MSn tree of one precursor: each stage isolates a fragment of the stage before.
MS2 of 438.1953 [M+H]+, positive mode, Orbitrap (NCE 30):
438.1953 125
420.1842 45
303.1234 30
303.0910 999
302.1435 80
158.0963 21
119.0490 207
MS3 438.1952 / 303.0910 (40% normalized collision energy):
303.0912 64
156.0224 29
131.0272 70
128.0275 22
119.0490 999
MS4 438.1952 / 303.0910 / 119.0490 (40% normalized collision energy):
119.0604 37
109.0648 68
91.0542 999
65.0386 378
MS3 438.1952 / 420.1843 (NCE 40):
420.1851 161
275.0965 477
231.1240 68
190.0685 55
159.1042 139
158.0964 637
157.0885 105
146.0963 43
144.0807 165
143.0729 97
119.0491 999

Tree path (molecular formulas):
C23H28N5O2S+, minus C9H13N gives C14H15N4O2S+, minus C6H8N4OS gives C8H7O+
C23H28N5O2S+, minus H2O gives C23H26N5OS+
FORMULA	C23H27N5O2S
SMILES	CCc1cccc(C)c1NC(=O)CSc1nnc(CNC(=O)c2cccc(C)c2)n1C
